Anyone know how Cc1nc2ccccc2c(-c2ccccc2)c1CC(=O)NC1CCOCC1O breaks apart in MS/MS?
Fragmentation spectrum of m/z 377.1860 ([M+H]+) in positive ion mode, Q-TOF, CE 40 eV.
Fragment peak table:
peak|mz|Intensity|ion
1|217.090|75|C16H11N+
2|230.097|32|C17H12N+
3|231.105|56|
4|232.113|999|C17H14N+
5|234.128|21|C17H16N+
6|260.108|479|C18H14NO+
7|277.134|48|C18H17N2O+
8|278.119|82|
9|359.176|50|C23H23N2O2+
10|377.187|884|C23H25N2O3+
CCS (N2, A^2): 194.0
